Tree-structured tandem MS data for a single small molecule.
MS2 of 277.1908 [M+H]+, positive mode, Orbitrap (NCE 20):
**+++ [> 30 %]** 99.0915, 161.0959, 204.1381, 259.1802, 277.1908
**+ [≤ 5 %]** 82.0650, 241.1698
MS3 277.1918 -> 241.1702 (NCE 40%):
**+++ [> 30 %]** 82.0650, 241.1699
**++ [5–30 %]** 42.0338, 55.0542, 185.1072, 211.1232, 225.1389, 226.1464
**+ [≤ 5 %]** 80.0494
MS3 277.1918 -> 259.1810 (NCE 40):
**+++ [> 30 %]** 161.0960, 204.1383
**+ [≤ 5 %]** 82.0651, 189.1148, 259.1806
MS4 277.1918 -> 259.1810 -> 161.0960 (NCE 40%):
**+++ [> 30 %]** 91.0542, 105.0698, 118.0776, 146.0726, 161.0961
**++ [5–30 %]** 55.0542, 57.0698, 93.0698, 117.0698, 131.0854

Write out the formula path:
C16H25N2O2+ -(H4O2)-> C16H21N2+
C16H25N2O2+ -(H2O)-> C16H23N2O+ -(C5H10N2)-> C11H13O+
{"formula": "C16H24N2O2", "smiles": "CC(C)(C)c1ccc(C(=O)N2CCNCC(O)C2)cc1"}
